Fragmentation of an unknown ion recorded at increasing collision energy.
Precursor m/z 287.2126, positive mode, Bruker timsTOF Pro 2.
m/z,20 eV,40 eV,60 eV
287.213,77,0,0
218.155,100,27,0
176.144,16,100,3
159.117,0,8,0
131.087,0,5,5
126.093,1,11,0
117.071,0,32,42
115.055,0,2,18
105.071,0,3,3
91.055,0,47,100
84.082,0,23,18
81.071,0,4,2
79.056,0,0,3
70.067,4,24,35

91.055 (C7H7+) becomes the base peak at high energy, while 218.155 (C14H20NO+) holds that role at low energy.
Ion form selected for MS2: [M+H]+
Which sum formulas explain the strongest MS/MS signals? 218.155 C14H20NO+; 176.144 C12H18N+; 126.093 C7H12NO+; 117.071 C9H9+; 115.055 C9H7+; 91.055 C7H7+; 84.082 C5H10N+; 70.067 C4H8N+
What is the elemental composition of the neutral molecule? C18H26N2O
Can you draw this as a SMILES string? c1ccccc1CC1CCCCN1C(=O)CC1CCCN1
